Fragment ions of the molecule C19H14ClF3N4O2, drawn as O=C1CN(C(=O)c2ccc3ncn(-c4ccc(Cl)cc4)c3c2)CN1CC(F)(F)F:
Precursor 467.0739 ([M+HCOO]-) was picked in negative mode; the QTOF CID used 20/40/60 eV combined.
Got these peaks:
strong (>30%): 296.059 [C16H11ClN3O-] 352.047
medium (5-30%): 168.055 183.036 184.048 184.054 186.066 [C10H8N3O-] 186.071 269.053 278.049 [C16H9ClN3-] 294.041 467.073
Collision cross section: 200.5
